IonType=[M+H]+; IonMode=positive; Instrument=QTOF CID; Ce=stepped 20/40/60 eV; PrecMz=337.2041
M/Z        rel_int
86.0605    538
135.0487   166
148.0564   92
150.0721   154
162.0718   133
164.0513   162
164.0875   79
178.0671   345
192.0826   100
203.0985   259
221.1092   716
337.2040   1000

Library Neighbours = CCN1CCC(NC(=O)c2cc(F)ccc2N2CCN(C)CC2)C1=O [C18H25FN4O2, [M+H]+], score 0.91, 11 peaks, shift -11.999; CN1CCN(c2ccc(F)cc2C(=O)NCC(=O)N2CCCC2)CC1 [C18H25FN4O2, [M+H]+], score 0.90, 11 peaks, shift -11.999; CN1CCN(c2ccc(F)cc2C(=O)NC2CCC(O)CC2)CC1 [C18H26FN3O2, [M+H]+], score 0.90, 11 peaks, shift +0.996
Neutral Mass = 336.1962
Formula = C17H25FN4O2
Fragments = 221.1092 C12H14FN2O+; 178.0671 C10H9FNO+; 86.0605 C4H8NO+
Smiles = CC(C)N(CC(N)=O)C(=O)c1cc(F)ccc1N1CCN(C)CC1
Name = 2-{1-[5-fluoro-2-(4-methylpiperazin-1-yl)phenyl]-N-(propan-2-yl)formamido}acetamide
